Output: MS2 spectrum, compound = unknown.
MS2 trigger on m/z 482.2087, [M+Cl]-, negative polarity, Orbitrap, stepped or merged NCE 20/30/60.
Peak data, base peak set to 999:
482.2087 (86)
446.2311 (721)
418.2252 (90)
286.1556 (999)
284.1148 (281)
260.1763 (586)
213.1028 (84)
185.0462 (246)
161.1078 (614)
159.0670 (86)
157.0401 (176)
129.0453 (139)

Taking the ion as [M+Cl]-, the neutral mass is 482.2087 - 34.9694 = 447.2393 Da.
Against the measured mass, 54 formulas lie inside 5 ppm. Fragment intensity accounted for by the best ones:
C21H30FN7O3 -0.3 ppm, 100%
C22H34N5O3P -1.4 ppm, 100%
C24H29N7O2 +2.3 ppm, 100%
C24H37N3OS2 +3.3 ppm, 98%
Result: C24H29N7O2 (+2.3 ppm, RDBE 14). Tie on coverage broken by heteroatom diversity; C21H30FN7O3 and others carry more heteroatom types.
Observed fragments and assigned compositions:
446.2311 C24H28N7O2-, loss of hydrogen chloride (ClH)
284.1148 C14H14N5O2-, loss of C10H15ClN2
260.1763 C15H22N3O-, loss of C9H7ClN4O
185.0462 C9H5N4O-, loss of C15H24ClN3O
161.1078 C10H13N2-, loss of C14H16ClN5O2
Proposed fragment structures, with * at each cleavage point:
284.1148 *C(=O)C(CCC)NC(=O)Cc1ccc(-n2cnnn2)cc1
260.1763 *NC(CCC)C(=O)Nc1cccc(N2CCCC2)c1
185.0462 *C(=O)Cc1ccc(-n2cnnn2)cc1
161.1078 *Nc1cccc(N2CCCC2)c1
Final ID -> CCCC(NC(=O)Cc1ccc(-n2cnnn2)cc1)C(=O)Nc1cccc(N2CCCC2)c1 | C24H29N7O2
